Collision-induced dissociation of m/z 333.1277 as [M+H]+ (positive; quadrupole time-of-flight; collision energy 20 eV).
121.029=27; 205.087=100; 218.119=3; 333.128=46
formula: C17H20N2O3S
smiles: Cc1csc(N(C)C(=O)c2ccc(OC3CCOCC3)cc2)n1
